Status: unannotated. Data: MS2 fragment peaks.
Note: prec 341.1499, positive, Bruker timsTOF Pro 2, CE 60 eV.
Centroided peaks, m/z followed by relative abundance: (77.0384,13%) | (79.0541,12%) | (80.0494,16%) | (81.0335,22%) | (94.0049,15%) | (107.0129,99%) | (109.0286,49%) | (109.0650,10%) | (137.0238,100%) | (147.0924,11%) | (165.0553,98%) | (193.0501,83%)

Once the [M+H]+ adduct is accounted for, M = 341.1499 - 1.0073 = 340.1426 Da.
10 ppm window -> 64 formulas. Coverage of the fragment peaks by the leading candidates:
C19H20N2O4 +0.9 ppm, 100%
C12H20N8O2S -1.1 ppm, 100%
C16H21FN2O5 -2.4 ppm, 100%
C14H21ClN6O2 +3.4 ppm, 100%
Equal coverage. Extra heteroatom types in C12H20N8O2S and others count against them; C19H20N2O4 stands (+0.9 ppm, RDBE 11).
Key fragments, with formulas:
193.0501 C10H9O4+, loss of C9H12N2
165.0553 C9H9O3+, loss of C10H12N2O
137.0238 C7H5O3+, loss of C12H16N2O
109.0286 C6H5O2+, loss of C13H16N2O2
107.0129 C6H3O2+, loss of C13H18N2O2
81.0335 C5H5O+, loss of C14H16N2O3
80.0494 C5H6N+, loss of C14H15NO4
Interpreted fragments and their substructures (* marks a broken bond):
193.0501 *C(=O)c1cc(OC)c2c(c1)OCCO2
165.0553 *c1cc(OC)c2c(c1)OCCO2
80.0494 *c1ccncc1
Conclusion: 4-[1-(8-methoxy-2,3-dihydro-1,4-benzodioxine-6-carbonyl)pyrrolidin-2-yl]pyridine, C19H20N2O4, COc1cc(C(=O)N2CCCC2c2ccncc2)cc2c1OCCO2.
